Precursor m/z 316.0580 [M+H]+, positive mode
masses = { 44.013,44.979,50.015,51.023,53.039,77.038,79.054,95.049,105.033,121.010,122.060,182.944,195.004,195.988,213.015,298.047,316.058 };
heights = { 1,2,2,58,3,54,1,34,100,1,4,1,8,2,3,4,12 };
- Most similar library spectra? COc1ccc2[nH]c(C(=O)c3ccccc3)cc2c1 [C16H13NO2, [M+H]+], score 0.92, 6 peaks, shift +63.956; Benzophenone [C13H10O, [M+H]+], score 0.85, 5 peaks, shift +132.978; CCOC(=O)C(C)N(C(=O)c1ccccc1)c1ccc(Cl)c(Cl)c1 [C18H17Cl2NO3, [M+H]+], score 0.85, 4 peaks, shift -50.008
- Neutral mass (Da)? 315.0500
- Formula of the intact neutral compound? C15H13N3OS2
- Any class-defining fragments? 105.033 = benzoyl; 77.038 = phenyl
- Functional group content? amide; nitrile; benzene ring; thiophene
- Any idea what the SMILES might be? Cc1sc(NC(=S)NC(=O)c2ccccc2)c(C#N)c1C
- Instrument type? Orbitrap ID-X, MSn scans merged into one pseudo-MS2
- Collision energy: NCE 20/30/40/60 merged
